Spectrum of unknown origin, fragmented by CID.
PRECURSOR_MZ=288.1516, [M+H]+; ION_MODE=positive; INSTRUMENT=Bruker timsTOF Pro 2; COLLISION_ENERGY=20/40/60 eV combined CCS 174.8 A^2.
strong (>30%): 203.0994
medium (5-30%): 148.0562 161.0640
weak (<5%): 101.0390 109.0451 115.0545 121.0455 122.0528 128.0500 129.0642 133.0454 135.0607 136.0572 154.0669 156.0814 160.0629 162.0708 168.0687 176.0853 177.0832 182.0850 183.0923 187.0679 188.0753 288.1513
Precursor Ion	C16H19FN3O+
Formula	C16H18FN3O
Rdbe	9
Groups	amide; benzene ring; pyrazole; aryl fluoride
Smiles	Cc1cnn(-c2ccc(C(C)NC(=O)C3CC3)cc2F)c1
Name	N-{1-[3-fluoro-4-(4-methyl-1H-pyrazol-1-yl)phenyl]ethyl}cyclopropanecarboxamide
